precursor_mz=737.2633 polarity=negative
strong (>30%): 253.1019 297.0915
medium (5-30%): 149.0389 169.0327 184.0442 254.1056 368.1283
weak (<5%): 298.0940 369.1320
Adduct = [2M-H]-
Neutral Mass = 369.1358
Formula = C16H23N3O5S
Smiles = CCNC(=O)N1CCN(S(=O)(=O)c2cc(C(=O)O)cc(C)c2C)CC1
Instrument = Bruker timsTOF Pro 2
Collision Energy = 60 eV
Ccs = 265.3
